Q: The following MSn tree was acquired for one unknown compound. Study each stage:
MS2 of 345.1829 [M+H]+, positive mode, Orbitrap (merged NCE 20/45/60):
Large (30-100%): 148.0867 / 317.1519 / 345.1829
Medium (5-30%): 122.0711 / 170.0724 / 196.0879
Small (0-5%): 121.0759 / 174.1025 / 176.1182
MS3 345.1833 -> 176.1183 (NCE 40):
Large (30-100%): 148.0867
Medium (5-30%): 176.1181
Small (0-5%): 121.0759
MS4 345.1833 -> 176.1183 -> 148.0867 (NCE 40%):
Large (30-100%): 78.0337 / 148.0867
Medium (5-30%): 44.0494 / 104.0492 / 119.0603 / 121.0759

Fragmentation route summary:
C17H22FN6O+ -(C7H8FN3O)-> C10H14N3+ -(C2H4)-> C8H10N3+
Formula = C17H21FN6O
Smiles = Cc1nc(N2CCN(c3cc(C4CCC4)ncn3)CC2)[nH]c(=O)c1F
